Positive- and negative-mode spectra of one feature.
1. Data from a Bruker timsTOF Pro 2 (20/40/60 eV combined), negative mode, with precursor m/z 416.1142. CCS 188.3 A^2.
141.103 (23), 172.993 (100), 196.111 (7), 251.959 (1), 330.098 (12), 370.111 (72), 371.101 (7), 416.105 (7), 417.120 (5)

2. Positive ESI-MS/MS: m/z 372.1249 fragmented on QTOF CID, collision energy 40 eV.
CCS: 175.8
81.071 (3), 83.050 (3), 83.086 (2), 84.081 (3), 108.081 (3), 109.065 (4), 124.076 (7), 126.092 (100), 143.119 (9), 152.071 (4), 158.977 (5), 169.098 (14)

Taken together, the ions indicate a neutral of 371.1160 from 416.1142 as [M+HCOO]-; 371.1176 from 372.1249 as [M+H]+.
Deduce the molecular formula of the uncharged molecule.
C17H23Cl2N3O2
Q: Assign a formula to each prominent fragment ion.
from the [M+HCOO]- precursor, 370.111 C17H22Cl2N3O2-, 172.993 C8H7Cl2-, 141.103 C7H13N2O-
Record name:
3-(carbamoylmethyl)-N-[2-(2,6-dichlorophenyl)propyl]piperidine-1-carboxamide
Translate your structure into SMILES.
C1CC(CC(N)=O)CN(C(=O)NCC(C)c2c(Cl)cccc2Cl)C1
